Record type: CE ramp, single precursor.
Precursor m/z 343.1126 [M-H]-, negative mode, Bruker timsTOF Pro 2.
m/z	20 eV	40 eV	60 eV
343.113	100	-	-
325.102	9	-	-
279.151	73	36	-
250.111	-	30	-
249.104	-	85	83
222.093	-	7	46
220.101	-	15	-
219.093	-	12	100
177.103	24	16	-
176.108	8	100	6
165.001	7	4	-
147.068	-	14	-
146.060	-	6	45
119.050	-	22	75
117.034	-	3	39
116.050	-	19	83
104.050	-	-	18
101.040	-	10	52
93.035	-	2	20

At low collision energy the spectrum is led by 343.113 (C18H19N2O3S-); at high energy, 219.093 (C15H11N2-) takes over.
Fragments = 279.151 C18H19N2O-, 250.111 C16H14N2O-, 249.104 C16H13N2O-, 222.093 C15H12NO-, 219.093 C15H11N2-, 177.103 C10H13N2O-, 176.108 C11H14NO-, 147.068 C9H9NO-
Formula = C18H20N2O3S
Name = N-(1,1-dioxo-2,3-dihydro-1lambda6-benzothiophen-3-yl)-4-[ethyl(methyl)amino]benzamide
Smiles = CCN(C)c1ccc(C(=O)NC2CS(=O)(=O)c3ccccc32)cc1
